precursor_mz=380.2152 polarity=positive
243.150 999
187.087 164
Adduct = [M+H]+
Neutral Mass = 379.2071
Candidate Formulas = C20H27F2N3O2 (+2.1 ppm), C10H25F4N9O2 (+3.1 ppm), C23H26FN3O (+5.1 ppm); 46 CHNOPSFCl formulas within 10 ppm
Formula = C20H27F2N3O2
Smiles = COc1cccc(-c2nn(C(C)(C)C)cc2CN2CCC(OC(F)F)C2)c1
Name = 1-tert-butyl-4-{[(3S)-3-(difluoromethoxy)pyrrolidin-1-yl]methyl}-3-(3-methoxyphenyl)-1H-pyrazole
Instrument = Bruker timsTOF Pro 2
Collision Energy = 20 eV
Ccs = 190.3
